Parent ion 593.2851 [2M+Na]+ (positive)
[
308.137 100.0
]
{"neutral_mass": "285.1477", "formula": "C16H19N3O2", "fragments": "308.137 C16H19N3NaO2+", "instrument": "Bruker timsTOF Pro 2", "collision_energy": "40 eV", "ccs": "251.2"}
